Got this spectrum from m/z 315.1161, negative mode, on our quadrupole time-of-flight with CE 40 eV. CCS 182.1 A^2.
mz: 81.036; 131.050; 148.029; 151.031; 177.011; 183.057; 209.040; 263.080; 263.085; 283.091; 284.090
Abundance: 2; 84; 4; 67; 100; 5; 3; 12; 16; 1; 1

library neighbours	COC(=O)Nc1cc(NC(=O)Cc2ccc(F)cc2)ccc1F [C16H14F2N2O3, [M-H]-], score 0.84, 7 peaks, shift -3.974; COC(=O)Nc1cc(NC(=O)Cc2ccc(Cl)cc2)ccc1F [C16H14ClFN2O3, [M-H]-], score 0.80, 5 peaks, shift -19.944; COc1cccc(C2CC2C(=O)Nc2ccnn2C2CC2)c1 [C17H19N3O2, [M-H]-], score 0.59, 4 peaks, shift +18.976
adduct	[M-H]-
neutral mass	316.1223
formula	C17H17FN2O3
precursor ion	C17H16FN2O3-
fragments	177.011 C8H2FN2O2-; 131.050 C9H7O-
name	methyl N-{2-fluoro-5-[2-(4-methylphenyl)acetamido]phenyl}carbamate
smiles	COC(=O)Nc1cc(NC(=O)Cc2ccc(C)cc2)ccc1F
